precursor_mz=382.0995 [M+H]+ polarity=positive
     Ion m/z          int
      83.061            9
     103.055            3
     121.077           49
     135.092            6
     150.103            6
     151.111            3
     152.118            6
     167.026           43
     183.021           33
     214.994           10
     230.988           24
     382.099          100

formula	C17H20ClN3O3S
smiles	CC1Cc2cc(S(=O)(=O)NCC3CCn4ccnc4C3)cc(Cl)c2O1
name	7-chloro-N-({5H,6H,7H,8H-imidazo[1,2-a]pyridin-7-yl}methyl)-2-methyl-2,3-dihydro-1-benzofuran-5-sulfonamide
instrument	Bruker timsTOF Pro 2
collision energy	40 eV
ccs	190.8
